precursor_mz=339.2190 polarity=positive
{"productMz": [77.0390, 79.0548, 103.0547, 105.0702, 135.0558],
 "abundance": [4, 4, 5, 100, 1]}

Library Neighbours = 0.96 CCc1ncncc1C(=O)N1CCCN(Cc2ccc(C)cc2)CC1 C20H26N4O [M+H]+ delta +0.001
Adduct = [M+H]+
Formula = C20H26N4O
Rdbe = 10
Smiles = CCc1ncncc1C(=O)N1CCCN(Cc2ccccc2C)CC1
Instrument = Bruker timsTOF Pro 2
Collision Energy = 40 eV
Ccs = 179.8
